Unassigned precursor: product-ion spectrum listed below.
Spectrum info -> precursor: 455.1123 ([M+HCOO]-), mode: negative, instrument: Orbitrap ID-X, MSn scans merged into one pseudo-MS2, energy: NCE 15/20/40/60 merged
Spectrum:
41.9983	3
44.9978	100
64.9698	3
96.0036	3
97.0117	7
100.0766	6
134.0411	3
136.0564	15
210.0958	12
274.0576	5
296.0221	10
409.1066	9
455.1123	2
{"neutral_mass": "410.1134", "precursor_ion": "C20H24FN2O5S2-", "fragments": "409.1066 C19H22FN2O3S2-, 296.0221 C13H11FNO2S2-, 210.0958 C11H16NOS-, 136.0564 C8H7FN-, 97.0117 C5H5S-", "neutral_losses": "CH2O2 (formic acid from the adduct) to 409.1066", "diagnostic_ions": "41.9983 = cyanate", "formula": "C19H23FN2O3S2", "rdbe": "9", "groups": "amide; aniline nitrogen; sulfonamide; benzene ring; thiophene; aryl fluoride", "name": "N-(2-{5-[(5-fluoro-2,3-dihydro-1H-indol-1-yl)sulfonyl]thiophen-2-yl}ethyl)-2,2-dimethylpropanamide", "smiles": "CC(C)(C)C(=O)NCCc1ccc(S(=O)(=O)N2CCc3cc(F)ccc32)s1"}
